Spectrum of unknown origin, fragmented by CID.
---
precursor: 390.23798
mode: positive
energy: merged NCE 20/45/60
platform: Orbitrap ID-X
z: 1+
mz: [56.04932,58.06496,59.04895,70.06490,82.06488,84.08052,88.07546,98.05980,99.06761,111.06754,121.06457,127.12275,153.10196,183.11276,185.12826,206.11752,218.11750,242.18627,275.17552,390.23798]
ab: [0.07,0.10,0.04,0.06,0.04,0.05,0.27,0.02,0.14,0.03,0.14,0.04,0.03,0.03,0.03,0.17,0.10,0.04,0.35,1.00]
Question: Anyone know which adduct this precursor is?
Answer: [M+H]+
Question: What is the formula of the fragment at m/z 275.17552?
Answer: C16H23N2O2+
Question: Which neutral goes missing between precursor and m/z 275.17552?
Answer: C5H9NO2
Question: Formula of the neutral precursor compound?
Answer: C21H31N3O4
Question: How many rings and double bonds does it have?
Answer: 8
Question: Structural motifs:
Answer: amide; lactam; methoxy; tertiary amine; benzene ring
Question: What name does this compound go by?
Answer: 1-(2-METHOXYETHYL)-3-{4-[2-(3-METHYLPHENOXY)ACETYL]-1,4-DIAZEPAN-1-YL}PYRROLIDIN-2-ONE
Question: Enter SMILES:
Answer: COCCN1CCC(N2CCCN(C(=O)COc3cccc(C)c3)CC2)C1=O
